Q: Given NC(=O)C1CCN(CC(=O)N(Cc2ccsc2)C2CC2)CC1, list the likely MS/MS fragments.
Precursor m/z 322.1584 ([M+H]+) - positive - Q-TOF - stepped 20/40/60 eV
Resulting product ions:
  322.159: I = 461 [C16H24N3O2S+]
  305.132: I = 148 [C16H21N2O2S+]
  141.103: I = 999 [C7H13N2O+]
  112.077: I = 112 [C6H10NO+]
  98.061: I = 172 [C5H8NO+]
  97.011: I = 135 [C5H5S+]
  96.081: I = 149 [C6H10N+]
Collision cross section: 179.0
